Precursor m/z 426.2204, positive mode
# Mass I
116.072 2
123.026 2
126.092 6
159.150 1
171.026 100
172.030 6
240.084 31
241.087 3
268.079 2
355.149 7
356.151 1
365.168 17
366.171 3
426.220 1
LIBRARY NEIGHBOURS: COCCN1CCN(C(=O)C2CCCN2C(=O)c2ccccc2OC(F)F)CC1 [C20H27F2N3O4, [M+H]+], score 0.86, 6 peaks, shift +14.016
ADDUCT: [M+H]+
FORMULA: C21H29F2N3O4
FRAGMENTS: 365.168 C19H23F2N2O3+; 240.084 C12H12F2NO2+; 171.026 C8H5F2O2+
GROUPS: amide, alcohol, tertiary amine, benzene ring, piperazine, pyrrolidine
SMILES: CC1(C)CN(C(=O)C2CCCN2C(=O)c2ccccc2OC(F)F)CCN1CCO
NAME: 2-(4-{1-[2-(difluoromethoxy)benzoyl]pyrrolidine-2-carbonyl}-2,2-dimethylpiperazin-1-yl)ethan-1-ol
INSTRUMENT: Bruker timsTOF Pro 2
COLLISION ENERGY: 40 eV
CCS: 190.1
